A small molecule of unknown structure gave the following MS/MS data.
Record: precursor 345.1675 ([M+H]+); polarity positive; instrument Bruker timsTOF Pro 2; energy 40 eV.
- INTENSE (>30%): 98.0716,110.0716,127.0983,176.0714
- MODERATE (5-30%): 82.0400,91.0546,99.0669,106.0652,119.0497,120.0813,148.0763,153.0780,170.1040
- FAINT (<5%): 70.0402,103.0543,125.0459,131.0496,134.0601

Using [M+H]+, the arithmetic 345.1675 - 1.0073 gives 344.1602 Da for M.
Searched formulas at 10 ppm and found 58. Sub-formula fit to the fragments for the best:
C16H20N6O3 +1.6 ppm, 100%
C13H21FN6O4 -1.8 ppm, 100%
C14H25N4O4P -3.2 ppm, 100%
C11H21ClN10O +4.0 ppm, 100%
Tie-break: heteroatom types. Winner C16H20N6O3 (+1.6 ppm, RDBE 10); runner-up C13H21FN6O4 needs more element kinds.
Proposed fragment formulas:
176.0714 C10H10NO2+, loss of C6H11N5O
170.1040 C6H12N5O+, loss of C10H9NO2
153.0780 C6H9N4O+, loss of C10H12N2O2
148.0763 C9H10NO+, loss of C7H11N5O2
127.0983 C5H11N4+, loss of C11H10N2O3
110.0716 C5H8N3+, loss of C11H13N3O3
98.0716 C4H8N3+, loss of C12H13N3O3
Parts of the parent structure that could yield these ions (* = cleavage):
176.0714 *C(C)c1ccc2c(c1)NC(=O)CO2
170.1040 *NC(=O)NCc1nncn1CC
153.0780 *C(=O)NCc1nncn1CC
127.0983 *NCc1nncn1CC
Final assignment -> 3-[(4-ethyl-4H-1,2,4-triazol-3-yl)methyl]-1-[1-(3-oxo-3,4-dihydro-2H-1,4-benzoxazin-6-yl)ethyl]urea, C16H20N6O3, CCn1cnnc1CNC(=O)NC(C)c1ccc2c(c1)NC(=O)CO2
